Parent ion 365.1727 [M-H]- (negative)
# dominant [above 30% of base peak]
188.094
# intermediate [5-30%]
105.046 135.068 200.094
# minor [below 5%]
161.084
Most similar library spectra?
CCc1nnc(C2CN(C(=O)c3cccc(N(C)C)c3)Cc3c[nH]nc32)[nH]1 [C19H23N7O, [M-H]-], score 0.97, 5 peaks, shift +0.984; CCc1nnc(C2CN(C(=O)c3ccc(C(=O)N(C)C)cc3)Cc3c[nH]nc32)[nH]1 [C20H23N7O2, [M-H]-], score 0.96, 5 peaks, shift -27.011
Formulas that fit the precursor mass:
C19H22N6O2 (-1.2 ppm), C12H27F4N4O2P (-2.2 ppm), C22H26N2OS (+9.3 ppm); 59 CHNOPSFCl formulas within 10 ppm
What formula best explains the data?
C19H22N6O2
Determine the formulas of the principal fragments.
200.094 C10H10N5-, 188.094 C9H10N5-, 135.068 C6H7N4-, 105.046 C6H5N2-
Candidate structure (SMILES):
C1C(c2nnc(CC)[nH]2)c2n[nH]cc2CN1C(=O)c1cccc(OCC)c1
Instrument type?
Bruker timsTOF Pro 2
Collision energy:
40 eV
Collision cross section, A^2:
198.5
